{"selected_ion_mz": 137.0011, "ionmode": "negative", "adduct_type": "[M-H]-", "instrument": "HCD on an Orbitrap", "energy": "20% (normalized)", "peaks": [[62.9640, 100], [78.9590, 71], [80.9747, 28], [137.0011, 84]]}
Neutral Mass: 138.0082
Formula: C3H7O4P
Fragments: 80.9747 H2O3P-, 78.9590 O3P-, 62.9640 O2P-
Class: Organic acids and derivatives > Organic phosphonic acids and derivatives > Organic phosphonic acids
Smiles: CC1OC1P(=O)(O)O
Name: Fosfomycin
